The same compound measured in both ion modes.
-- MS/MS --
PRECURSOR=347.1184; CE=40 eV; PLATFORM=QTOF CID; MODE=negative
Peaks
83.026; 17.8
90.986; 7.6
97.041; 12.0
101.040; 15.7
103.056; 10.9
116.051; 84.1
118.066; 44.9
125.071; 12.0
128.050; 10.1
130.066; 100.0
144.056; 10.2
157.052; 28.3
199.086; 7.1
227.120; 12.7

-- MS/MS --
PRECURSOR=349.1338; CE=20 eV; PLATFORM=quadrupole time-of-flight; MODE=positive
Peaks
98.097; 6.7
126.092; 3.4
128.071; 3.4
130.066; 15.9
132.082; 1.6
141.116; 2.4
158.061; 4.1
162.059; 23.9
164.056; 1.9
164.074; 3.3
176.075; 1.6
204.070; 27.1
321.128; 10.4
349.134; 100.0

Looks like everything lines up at 348.1257 from 347.1184 as [M-H]-, 348.1265 from 349.1338 as [M+H]+ neutral.
Q: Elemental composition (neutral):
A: C16H20N4O3S
Q: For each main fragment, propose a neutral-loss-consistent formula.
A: from the [M-H]- precursor, 144.056 C8H6N3-; 90.986 C2H3O2S-
Q: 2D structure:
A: CC1(C)CN(C(=O)Cn2cc(-c3ccccc3)nn2)CCS1(=O)=O
